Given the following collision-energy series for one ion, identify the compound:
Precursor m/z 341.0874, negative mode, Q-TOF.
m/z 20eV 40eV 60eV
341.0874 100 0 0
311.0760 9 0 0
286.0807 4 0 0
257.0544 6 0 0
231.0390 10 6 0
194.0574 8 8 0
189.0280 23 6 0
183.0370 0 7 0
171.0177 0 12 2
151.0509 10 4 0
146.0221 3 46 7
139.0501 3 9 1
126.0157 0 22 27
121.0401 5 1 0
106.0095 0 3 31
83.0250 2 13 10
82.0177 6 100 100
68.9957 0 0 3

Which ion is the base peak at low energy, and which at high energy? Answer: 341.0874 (C14H12F3N4O3-) and 82.0177 (C3H2N2O-), respectively.
ADDUCT	[M-H]-
FRAGMENTS	231.0390 C9H6F3N2O2-, 189.0280 C7H4F3N2O-, 171.0177 C7H2F3N2-, 151.0509 C7H7N2O2-, 146.0221 C6H3F3N-, 126.0157 C6H2F2N-, 106.0095 C6HFN-, 83.0250 C3H3N2O-
FORMULA	C14H13F3N4O3
SMILES	O=C(NC1COCC1Oc1cn[nH]c1)c1ccc(C(F)(F)F)cn1
